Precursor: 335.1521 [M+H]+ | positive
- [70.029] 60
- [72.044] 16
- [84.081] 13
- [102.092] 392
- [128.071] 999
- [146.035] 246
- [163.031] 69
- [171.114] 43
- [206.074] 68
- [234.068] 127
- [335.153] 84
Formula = C16H19FN4O3
Smiles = CC1CN(C(=O)NC(C)c2nc(-c3cccc(F)c3)no2)CCO1
Instrument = Bruker timsTOF Pro 2
Collision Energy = 20 eV
Ccs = 181.2
